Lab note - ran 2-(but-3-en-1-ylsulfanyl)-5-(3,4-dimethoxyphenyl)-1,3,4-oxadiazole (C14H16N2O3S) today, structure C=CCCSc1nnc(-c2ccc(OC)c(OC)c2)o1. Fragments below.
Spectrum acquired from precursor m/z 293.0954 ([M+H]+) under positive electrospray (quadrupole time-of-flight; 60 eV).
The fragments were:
add_peak(165.055, 26) | add_peak(137.060, 25) | add_peak(122.036, 40) | add_peak(121.029, 34) | add_peak(109.065, 16) | add_peak(107.013, 22) | add_peak(94.042, 42) | add_peak(92.026, 22) | add_peak(79.054, 24) | add_peak(77.038, 100)
add_peak(66.046, 24) | add_peak(65.039, 8)
Collision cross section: 170.6
